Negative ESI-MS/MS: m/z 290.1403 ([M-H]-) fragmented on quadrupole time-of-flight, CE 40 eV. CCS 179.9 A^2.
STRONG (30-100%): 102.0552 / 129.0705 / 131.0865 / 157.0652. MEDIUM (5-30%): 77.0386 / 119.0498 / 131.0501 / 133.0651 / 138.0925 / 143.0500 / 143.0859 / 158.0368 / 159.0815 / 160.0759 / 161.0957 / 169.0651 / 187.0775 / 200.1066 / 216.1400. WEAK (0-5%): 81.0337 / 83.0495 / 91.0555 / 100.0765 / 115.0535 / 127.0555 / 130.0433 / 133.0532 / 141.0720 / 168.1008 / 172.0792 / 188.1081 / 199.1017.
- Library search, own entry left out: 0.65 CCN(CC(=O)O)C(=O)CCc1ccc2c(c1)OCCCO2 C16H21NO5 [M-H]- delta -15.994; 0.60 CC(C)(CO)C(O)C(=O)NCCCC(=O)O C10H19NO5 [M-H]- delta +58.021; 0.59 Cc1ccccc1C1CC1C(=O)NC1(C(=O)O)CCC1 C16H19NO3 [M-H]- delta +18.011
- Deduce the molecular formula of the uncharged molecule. C16H21NO4
- What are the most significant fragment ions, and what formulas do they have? 216.1400 C14H18NO-, 200.1066 C13H14NO-, 159.0815 C11H11O-, 157.0652 C11H9O-, 131.0865 C10H11-, 131.0501 C9H7O-, 129.0705 C10H9-, 102.0552 C4H8NO2-
- Compound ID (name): 2-[N-ethyl-1-(2-phenyloxan-3-yl)formamido]acetic acid
- Annotated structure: CCN(CC(=O)O)C(=O)C1CCCOC1c1ccccc1
